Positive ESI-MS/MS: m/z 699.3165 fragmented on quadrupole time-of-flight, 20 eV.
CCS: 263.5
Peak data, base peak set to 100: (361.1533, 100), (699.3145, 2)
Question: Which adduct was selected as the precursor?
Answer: [2M+Na]+
Question: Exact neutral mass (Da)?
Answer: 338.1630
Question: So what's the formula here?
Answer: C20H22N2O3
Question: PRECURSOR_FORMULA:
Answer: C40H44N4NaO6+
Question: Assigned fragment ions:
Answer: 361.1533 C20H22N2NaO3+
